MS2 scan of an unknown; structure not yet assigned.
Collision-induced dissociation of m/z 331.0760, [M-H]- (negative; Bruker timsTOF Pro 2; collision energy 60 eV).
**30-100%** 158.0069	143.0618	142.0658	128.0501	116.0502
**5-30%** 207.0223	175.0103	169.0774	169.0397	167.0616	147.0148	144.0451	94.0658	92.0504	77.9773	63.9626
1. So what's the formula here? C16H16N2O4S
2. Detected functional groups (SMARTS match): carboxylic acid, sulfonamide, benzene ring, pyridine, pyrrolidine
3. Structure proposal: O=C(O)C1CC2CCC1N2S(=O)(=O)c1cnc2ccccc2c1
